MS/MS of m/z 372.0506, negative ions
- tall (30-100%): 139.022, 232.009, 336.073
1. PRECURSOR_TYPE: [M+Cl]-
2. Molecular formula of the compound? C16H19NO3S2
3. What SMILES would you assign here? CC(=O)c1ccc(CCNS(=O)(=O)CCc2ccccc2)s1
4. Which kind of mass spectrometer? Orbitrap ID-X
5. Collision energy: stepped or merged NCE 15/20/60
